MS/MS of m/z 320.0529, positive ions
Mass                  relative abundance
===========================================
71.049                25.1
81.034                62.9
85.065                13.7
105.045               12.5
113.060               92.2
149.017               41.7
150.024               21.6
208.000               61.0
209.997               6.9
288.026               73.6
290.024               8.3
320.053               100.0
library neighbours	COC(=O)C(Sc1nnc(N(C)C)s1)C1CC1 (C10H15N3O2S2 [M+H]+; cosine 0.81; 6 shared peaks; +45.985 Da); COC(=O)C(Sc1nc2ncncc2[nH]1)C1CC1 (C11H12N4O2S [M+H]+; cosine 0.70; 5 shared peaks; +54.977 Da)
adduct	[M+H]+
formula	C14H13N3O2S2
fragments	288.026 C13H10N3OS2+; 113.060 C6H9O2+; 81.034 C5H5O+
groups	ester, methoxy, thioether, benzene ring, thiazole
smiles	COC(=O)C1CC(Sc2nnc3sc4ccccc4n23)C1
instrument	Bruker timsTOF Pro 2
collision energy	20/40/60 eV combined
ccs	172.1
